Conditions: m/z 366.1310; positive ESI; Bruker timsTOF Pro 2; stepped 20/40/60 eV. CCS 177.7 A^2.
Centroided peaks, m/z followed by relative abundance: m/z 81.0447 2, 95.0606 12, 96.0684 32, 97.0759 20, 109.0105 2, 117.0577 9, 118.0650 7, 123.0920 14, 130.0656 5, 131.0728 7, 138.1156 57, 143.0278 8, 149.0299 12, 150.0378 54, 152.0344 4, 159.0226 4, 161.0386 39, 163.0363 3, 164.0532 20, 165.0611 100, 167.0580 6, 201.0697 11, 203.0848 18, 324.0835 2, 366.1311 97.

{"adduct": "[M+H]+", "neutral_mass": "365.1232", "fragments": "203.0848 C8H15N2O2S+, 165.0611 C9H11NS+, 164.0532 C9H10NS+, 150.0378 C8H8NS+, 138.1156 C8H14N2+, 123.0920 C7H11N2+, 97.0759 C5H9N2+, 96.0684 C5H8N2+", "formula": "C17H23N3O2S2", "rdbe": "8", "groups": "aniline nitrogen, sulfonamide, thioether, benzene ring, pyrazole", "smiles": "Cc1nn(C(C)C)c(C)c1S(=O)(=O)N1c2ccccc2SCC1C"}
